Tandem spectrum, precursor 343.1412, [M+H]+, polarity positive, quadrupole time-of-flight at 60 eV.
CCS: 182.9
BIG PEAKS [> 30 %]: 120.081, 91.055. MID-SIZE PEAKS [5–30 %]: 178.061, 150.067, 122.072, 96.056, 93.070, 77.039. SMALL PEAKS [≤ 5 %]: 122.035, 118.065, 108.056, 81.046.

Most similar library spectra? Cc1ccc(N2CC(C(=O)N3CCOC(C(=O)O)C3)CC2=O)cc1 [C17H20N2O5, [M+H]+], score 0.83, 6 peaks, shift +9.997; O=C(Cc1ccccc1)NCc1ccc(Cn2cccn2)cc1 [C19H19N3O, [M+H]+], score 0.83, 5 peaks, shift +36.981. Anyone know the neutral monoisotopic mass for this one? 342.1328. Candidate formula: C17H18N4O4. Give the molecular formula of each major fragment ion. 178.061 C8H8N3O2+; 150.067 C7H8N3O+; 122.072 C6H8N3+; 120.081 C8H10N+; 96.056 C4H6N3+; 93.070 C7H9+; 91.055 C7H7+; 77.039 C6H5+. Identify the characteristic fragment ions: 77.039 = phenyl. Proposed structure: C(=O)(O)Cn1ccc(NC(=O)C2CC(=O)N(c3ccc(C)cc3)C2)n1.
